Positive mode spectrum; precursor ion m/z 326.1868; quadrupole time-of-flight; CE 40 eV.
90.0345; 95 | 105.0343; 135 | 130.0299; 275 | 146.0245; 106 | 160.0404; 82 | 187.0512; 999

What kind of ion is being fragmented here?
[M+H]+
Neutral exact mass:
325.1790
Formula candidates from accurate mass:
C13H29Cl2N5 (-1.5 ppm), C19H23N3O2 (+1.5 ppm), C16H27ClF3N (+3.4 ppm), C18H28ClNO2 (-4.1 ppm); 27 CHNOPSFCl formulas within 10 ppm
What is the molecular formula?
C19H23N3O2
Fragment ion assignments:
187.0512 C10H7N2O2+; 130.0299 C8H4NO+; 105.0343 C7H5O+; 90.0345 C6H4N+
Annotated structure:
C1CCCC(C2CC2NC(=O)c2ccccc2-c2nnc(C)o2)C1
